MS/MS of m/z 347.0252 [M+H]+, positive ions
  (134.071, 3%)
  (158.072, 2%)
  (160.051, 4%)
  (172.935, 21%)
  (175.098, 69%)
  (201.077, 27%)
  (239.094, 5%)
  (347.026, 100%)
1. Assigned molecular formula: C13H11BrN6O
2. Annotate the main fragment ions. 201.077 C10H9N4O+; 175.098 C9H11N4+; 172.935 C4H2BrN2O+
3. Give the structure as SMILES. c1(NC(=O)c2[nH]ncc2Br)cccc(-c2nncn2C)c1
4. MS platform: Bruker timsTOF Pro 2
5. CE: 20/40/60 eV combined
6. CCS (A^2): 174.4
